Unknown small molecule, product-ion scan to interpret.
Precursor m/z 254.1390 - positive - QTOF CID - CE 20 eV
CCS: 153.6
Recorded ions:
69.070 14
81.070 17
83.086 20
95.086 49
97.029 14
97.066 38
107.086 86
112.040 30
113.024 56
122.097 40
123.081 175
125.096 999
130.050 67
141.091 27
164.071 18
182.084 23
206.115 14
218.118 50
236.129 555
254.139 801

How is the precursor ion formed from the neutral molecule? [M+H]+
Assigned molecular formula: C13H19NO4
What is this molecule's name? 1-({7,7-dimethyl-2-oxabicyclo[3.2.0]heptan-6-yl}carbamoyl)cyclopropane-1-carboxylic acid
Suggested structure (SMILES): CC1(C)C(NC(=O)C2(C(=O)O)CC2)C2CCOC21
